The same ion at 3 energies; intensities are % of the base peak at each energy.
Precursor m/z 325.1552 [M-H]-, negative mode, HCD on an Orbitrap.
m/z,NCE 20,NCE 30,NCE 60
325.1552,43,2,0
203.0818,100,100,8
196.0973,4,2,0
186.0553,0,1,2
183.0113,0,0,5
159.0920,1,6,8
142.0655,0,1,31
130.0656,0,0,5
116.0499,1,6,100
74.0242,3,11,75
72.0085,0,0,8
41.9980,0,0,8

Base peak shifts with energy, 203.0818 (C11H11N2O2-) first, then 116.0499 (C8H6N-) at the top of the ramp.
Fragments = 203.0818 C11H11N2O2-, 142.0655 C10H8N-, 116.0499 C8H6N-, 74.0242 C2H4NO2-
Formula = C19H22N2O3
Smiles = O=C(CC1=CCCCC1)NC(Cc1c[nH]c2ccccc12)C(=O)O
